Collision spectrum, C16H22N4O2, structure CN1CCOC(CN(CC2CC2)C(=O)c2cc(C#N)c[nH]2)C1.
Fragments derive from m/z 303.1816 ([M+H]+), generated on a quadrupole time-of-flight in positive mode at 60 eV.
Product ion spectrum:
70.065,39 C4H8N+|72.081,38 C4H10N+|
88.076,49 C4H10NO+|91.029,41 C5H3N2+|
100.075,32 C5H10NO+|112.076,37 C6H10NO+|
114.091,75 C6H12NO+|119.024,100 C6H3N2O+
